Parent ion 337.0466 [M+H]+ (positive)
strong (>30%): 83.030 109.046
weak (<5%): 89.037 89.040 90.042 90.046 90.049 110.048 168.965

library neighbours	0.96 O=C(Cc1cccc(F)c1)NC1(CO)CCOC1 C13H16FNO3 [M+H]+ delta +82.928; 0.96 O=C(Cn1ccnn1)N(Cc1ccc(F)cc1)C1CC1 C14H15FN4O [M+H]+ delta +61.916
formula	C12H11F3N2O4S
smiles	Cc1cc(S(=O)(=O)Nc2c(OC(F)F)noc2C)ccc1F
instrument	Bruker timsTOF Pro 2
collision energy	60 eV
ccs	166.9
